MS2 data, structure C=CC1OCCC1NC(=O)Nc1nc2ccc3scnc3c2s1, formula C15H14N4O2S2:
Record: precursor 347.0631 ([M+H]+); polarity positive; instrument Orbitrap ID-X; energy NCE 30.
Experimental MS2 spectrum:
Peak m/z, I %, annotation
114.0912, 8, C6H12NO+
207.9998, 100, C8H6N3S2+
233.9791, 15, C9H4N3OS2+
